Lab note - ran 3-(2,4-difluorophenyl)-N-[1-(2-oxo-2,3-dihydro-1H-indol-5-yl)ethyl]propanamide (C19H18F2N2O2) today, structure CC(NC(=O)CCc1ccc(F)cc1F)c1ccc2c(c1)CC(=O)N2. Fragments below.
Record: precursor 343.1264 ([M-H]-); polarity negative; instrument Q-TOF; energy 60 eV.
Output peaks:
#Mass  Height
134.041  215
142.029  98
146.041  70
149.028  115
157.054  635
158.061  1000
162.036  478
164.052  302
CCS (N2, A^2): 184.3
